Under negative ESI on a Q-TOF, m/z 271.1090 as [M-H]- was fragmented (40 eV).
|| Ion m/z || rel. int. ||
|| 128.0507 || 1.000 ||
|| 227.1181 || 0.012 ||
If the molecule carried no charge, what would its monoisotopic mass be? 272.1161
Which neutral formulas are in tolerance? C15H16N2O3 (+0.7 ppm), C8H22ClN4O2P (-2.3 ppm), C10H19F3N2OS (-2.7 ppm), C9H21ClN2O5 (+8.7 ppm); 28 CHNOPSFCl formulas within 10 ppm
Empirical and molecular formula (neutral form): C15H16N2O3
Peak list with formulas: 128.0507 C9H6N-
Give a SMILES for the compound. CC(C)C(NC(=O)c1ccc2ncccc2c1)C(=O)O
